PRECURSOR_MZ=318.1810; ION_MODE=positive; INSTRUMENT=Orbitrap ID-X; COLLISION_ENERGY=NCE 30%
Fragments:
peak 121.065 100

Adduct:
[M+H]+
Top-ranked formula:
C17H23N3O3
Assign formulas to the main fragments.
121.065 C8H9O+
Proposed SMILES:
COCC1(c2nc(Cc3ccc(OC)cc3)no2)CCNCC1
